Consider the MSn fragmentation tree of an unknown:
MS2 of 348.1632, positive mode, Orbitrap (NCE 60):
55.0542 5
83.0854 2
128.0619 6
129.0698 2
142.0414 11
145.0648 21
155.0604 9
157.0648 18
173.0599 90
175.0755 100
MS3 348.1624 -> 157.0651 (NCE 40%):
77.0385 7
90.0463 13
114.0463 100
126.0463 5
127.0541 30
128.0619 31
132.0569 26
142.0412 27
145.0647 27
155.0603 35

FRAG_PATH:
C19H26NO3S+ -(C8H17NO2S)-> C11H9O+
- In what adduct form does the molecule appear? [M+H]+
- Which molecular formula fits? C19H25NO3S
- Best-matching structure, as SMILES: CCN(C1CCCCC1)S(=O)(=O)c1ccc(OC)c2ccccc12
